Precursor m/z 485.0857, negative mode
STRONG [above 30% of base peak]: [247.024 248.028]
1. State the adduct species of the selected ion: [M+Cl]-
2. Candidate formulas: C21H22O11 (+0.2 ppm), C18H25ClF5O3P (+2.9 ppm), C21H24FN2O4PS (-3.4 ppm); 162 CHNOPSFCl formulas within 5 ppm
3. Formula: C21H22O11
4. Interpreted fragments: 247.024 C12H7O6-
5. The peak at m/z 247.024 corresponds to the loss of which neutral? C9H15ClO5
6. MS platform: Orbitrap ID-X
7. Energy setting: NCE 20
